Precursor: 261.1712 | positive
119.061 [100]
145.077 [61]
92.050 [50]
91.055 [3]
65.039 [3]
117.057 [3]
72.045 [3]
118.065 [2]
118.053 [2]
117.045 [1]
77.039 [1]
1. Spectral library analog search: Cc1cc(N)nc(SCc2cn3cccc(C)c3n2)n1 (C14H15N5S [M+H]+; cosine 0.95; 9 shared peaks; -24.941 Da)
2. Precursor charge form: [M+H]+
3. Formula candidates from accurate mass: C14H20N4O (+0.8 ppm), C14H28S2 (+2.6 ppm), C13H24O5 (+6.0 ppm), C7H17FN10 (+6.7 ppm); 8 CHNOPSFCl formulas within 10 ppm
4. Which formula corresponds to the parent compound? C14H20N4O
5. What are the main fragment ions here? 145.077 C9H9N2+; 119.061 C7H7N2+
6. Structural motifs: urea, pyridine, imidazole
7. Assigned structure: c1(CNC(=O)N(CC)CC)cn2cccc(C)c2n1
8. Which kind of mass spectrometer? Bruker timsTOF Pro 2
9. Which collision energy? 60 eV
10. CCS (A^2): 160.7
